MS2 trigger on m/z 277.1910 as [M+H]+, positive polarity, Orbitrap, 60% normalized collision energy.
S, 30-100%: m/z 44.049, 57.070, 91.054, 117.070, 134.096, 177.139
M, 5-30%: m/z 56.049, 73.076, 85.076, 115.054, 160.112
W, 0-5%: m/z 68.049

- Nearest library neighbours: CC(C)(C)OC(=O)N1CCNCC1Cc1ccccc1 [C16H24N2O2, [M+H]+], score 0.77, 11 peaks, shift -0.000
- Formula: C16H24N2O2
- Fragment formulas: 134.096 C9H12N+; 117.070 C9H9+; 91.054 C7H7+; 57.070 C4H9+; 44.049 C2H6N+
- Canonical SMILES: CC(C)(C)OC(=O)N1CCNC(Cc2ccccc2)C1
- Which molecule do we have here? 1-BOC-3-BENZYLPIPERAZINE
